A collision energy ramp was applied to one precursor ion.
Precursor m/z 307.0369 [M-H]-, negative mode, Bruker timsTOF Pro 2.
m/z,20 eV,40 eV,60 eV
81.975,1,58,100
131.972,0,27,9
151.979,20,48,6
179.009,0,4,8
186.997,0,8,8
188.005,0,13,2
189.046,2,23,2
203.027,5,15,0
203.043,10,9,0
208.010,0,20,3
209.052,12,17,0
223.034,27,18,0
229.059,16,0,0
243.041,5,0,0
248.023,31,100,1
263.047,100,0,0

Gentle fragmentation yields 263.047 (C10H10F3N2OS-) as the main ion, while stronger fragmentation makes 81.975 (C3NS-) the main ion.
What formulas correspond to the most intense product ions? 263.047 C10H10F3N2OS-, 223.034 C10H8FN2OS-, 188.005 C9H4N2OS-, 151.979 C4HF3NS-, 131.972 C4F2NS-, 81.975 C3NS-. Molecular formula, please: C11H11F3N2O3S. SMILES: CN(Cc1nc(C(F)(F)F)cs1)C(=O)C1(C(=O)O)CC1.
